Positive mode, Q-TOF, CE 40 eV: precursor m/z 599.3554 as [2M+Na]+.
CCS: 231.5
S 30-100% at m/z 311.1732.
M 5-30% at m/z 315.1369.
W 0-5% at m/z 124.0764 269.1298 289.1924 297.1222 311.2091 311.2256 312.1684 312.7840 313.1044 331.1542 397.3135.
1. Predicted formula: C17H24N2O2
2. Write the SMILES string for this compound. N1(C(=O)NCCC2Cc3ccccc3C2)CCCC(O)C1
